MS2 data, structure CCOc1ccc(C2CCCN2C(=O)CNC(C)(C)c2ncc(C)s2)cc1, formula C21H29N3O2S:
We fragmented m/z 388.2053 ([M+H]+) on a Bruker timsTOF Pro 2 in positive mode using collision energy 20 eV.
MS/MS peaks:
m_z:127.087 relInt:15 assignment:C6H11N2O+
m_z:140.054 relInt:46 assignment:C7H10NS+
m_z:175.113 relInt:3 assignment:C12H15O+
m_z:197.075 relInt:3 assignment:C9H13N2OS+
m_z:249.160 relInt:100 assignment:C14H21N2O2+
m_z:289.191 relInt:64 assignment:C17H25N2O2+
m_z:388.206 relInt:4 assignment:C21H30N3O2S+
